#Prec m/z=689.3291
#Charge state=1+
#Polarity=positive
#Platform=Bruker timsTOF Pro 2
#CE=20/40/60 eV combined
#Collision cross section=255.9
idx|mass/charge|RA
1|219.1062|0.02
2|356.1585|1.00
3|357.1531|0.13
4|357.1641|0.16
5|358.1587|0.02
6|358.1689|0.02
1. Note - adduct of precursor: [2M+Na]+
2. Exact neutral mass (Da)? 333.1689
3. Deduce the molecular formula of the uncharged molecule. C17H23N3O4
4. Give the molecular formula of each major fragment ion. 356.1585 C17H23N3NaO4+
